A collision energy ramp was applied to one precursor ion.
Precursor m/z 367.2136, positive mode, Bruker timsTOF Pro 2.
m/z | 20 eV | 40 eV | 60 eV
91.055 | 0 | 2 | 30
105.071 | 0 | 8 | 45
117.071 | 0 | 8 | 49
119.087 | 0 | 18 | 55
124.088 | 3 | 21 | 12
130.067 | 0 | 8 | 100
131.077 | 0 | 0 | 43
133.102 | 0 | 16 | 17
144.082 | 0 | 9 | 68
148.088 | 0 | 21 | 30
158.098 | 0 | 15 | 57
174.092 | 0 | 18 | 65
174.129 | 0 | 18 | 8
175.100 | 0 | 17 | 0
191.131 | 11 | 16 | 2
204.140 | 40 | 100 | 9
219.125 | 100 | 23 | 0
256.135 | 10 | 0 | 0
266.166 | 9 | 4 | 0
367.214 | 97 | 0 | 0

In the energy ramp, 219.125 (C11H15N4O+) starts as the base peak and 130.067 (C9H8N+) ends as it.
Adduct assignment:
[M+H]+
Which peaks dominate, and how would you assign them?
219.125 C11H15N4O+, 204.140 C13H18NO+, 191.131 C10H15N4+, 175.100 C9H11N4+, 174.129 C12H16N+, 174.092 C11H12NO+, 158.098 C11H12N+, 148.088 C8H10N3+
What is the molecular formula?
C21H26N4O2
Identify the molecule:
4-{[3-(1,5-dimethyl-1H-pyrazol-4-yl)-1,2-oxazol-5-yl]methyl}-2-(4-ethylphenyl)morpholine
Best-matching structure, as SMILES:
c1(CN2CCOC(c3ccc(CC)cc3)C2)cc(-c2cnn(C)c2C)no1
